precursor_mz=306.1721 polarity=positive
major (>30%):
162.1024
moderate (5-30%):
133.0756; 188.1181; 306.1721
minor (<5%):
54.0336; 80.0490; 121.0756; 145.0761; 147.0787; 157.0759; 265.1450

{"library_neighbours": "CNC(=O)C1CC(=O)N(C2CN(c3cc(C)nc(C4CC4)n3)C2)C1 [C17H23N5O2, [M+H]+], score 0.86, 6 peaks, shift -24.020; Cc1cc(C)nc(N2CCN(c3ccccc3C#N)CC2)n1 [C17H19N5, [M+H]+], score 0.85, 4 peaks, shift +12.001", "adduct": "[M+H]+", "neutral_mass": "305.1640", "candidate_formulas": "C7H22ClF2N9 (-2.1 ppm), C18H19N5 (+2.5 ppm), C12H21F2N5O2 (-4.9 ppm); 10 CHNOPSFCl formulas within 5 ppm", "formula": "C18H19N5", "fragments": "188.1181 C11H14N3+; 162.1024 C9H12N3+; 133.0756 C8H9N2+", "smiles": "Cc1cc(N2CC(n3cnc4ccccc43)C2)nc(C2CC2)n1", "instrument": "Orbitrap ID-X", "collision_energy": "NCE 45%"}
